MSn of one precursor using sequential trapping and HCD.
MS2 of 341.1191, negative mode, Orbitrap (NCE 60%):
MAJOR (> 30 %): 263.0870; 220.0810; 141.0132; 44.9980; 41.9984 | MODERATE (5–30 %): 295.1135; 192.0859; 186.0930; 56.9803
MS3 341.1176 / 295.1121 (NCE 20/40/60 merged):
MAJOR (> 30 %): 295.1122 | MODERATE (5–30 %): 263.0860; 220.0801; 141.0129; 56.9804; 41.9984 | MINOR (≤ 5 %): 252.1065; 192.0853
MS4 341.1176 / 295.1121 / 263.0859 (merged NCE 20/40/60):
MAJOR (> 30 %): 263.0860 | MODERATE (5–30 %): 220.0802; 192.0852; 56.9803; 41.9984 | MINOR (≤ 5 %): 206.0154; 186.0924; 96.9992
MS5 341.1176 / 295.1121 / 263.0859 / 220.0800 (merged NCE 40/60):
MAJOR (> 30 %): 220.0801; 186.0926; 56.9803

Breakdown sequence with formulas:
C15H21N2O5S-, minus CH2O2 gives C14H19N2O3S-, minus CH4O gives C13H15N2O2S-, minus CHNO gives C12H14NOS-
Q: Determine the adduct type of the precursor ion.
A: [M+HCOO]-
Q: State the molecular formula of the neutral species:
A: C14H20N2O3S
Q: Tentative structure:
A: COC1(C(=O)Nc2csc(C(N)=O)c2)CCCCCC1
